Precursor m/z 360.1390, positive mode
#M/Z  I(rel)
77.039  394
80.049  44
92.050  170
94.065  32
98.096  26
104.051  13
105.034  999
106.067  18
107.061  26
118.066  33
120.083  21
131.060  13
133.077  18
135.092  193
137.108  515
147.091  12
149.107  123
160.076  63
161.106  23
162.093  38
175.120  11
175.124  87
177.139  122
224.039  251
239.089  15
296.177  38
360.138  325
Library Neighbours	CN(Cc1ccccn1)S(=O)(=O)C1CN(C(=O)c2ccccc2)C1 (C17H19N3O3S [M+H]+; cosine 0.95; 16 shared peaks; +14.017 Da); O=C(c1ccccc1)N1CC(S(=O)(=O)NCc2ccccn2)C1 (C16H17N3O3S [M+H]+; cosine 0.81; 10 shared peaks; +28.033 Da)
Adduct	[M+H]+
Formula	C18H21N3O3S
Fragments	137.108 C8H13N2+, 105.034 C7H5O+, 77.039 C6H5+
Diagnostic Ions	105.034 = benzoyl, 77.039 = phenyl
Name	1-benzoyl-N-ethyl-N-[(pyridin-2-yl)methyl]azetidine-3-sulfonamide
Smiles	CCN(Cc1ccccn1)S(=O)(=O)C1CN(C(=O)c2ccccc2)C1
Instrument	Bruker timsTOF Pro 2
Collision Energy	stepped 20/40/60 eV
Ccs	177.1
